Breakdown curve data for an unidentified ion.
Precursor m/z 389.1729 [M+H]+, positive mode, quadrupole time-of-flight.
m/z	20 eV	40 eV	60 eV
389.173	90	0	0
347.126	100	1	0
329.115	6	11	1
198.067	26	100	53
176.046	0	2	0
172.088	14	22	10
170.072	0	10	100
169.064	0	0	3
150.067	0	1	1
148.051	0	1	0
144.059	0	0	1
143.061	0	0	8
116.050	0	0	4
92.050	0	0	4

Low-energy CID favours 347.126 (C18H15N6O2+), whereas high-energy CID favours 170.072 (C10H8N3+).
Q: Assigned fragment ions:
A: 347.126 C18H15N6O2+; 329.115 C18H13N6O+; 198.067 C11H8N3O+; 172.088 C10H10N3+; 170.072 C10H8N3+
Q: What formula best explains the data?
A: C21H20N6O2
Q: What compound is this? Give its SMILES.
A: c1cc(C(=O)Nc2cc(-c3ccco3)nn2C(C)C)ccc1Nc1ncccn1
